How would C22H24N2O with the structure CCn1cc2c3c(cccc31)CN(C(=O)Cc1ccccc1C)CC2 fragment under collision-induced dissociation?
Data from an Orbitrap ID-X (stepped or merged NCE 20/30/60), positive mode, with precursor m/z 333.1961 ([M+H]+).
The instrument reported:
strong (>30%): 105.0696 [C8H9+] 172.1120 [C12H14N+] 201.1385 [C13H17N2+] 333.1959 [C22H25N2O+]
medium (5-30%): 144.0806 [C10H10N+] 146.0962 [C10H12N+] 158.0966 [C11H12N+] 174.1277 [C12H16N+] 184.1120 [C13H14N+]
weak (<5%): 56.0492 [C3H6N+] 143.0727 [C10H9N+] 145.0884 [C10H11N+]
